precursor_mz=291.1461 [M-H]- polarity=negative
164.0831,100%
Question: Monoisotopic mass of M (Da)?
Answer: 292.1535
Question: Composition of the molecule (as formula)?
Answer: C14H20N4O3
Question: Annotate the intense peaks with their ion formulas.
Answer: 164.0831 C8H10N3O-
Question: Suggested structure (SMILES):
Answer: CN(C)C(=O)c1cc(NC(=O)NC2(C)CCOC2)ccn1
Question: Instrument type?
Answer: Orbitrap ID-X
Question: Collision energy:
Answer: 30% (normalized)
